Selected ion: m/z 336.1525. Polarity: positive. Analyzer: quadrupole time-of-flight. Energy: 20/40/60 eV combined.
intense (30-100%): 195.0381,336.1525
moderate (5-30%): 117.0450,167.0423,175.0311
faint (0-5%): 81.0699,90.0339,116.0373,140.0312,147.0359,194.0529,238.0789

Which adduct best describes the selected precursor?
[M+H]+
Write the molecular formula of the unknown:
C17H19F2N3O2
Double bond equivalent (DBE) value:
9
Give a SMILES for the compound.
O=C(c1ccc2[nH]c(C(F)F)nc2c1)N1CCOCC1C1CCC1
Common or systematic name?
5-(3-cyclobutylmorpholine-4-carbonyl)-2-(difluoromethyl)-1H-1,3-benzodiazole
